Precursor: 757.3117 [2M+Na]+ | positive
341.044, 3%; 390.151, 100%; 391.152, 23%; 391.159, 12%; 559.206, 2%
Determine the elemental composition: C17H20F3N5O
Determine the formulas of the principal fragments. 390.151 C17H20F3N5NaO+
Instrument: Bruker timsTOF Pro 2
Energy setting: 20/40/60 eV combined
Collision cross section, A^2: 246.8
